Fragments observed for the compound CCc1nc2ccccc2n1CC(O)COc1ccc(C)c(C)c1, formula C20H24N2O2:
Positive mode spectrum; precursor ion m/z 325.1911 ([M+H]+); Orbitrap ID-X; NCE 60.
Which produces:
187.1229 232 <C12H15N2+>
175.0864 454 <C10H11N2O+>
160.0992 683 <C10H12N2+>
159.0914 1000 <C10H11N2+>
147.0913 987 <C9H11N2+>
146.0835 536 <C9H10N2+>
145.0757 803 <C9H9N2+>
105.0695 157 <C8H9+>
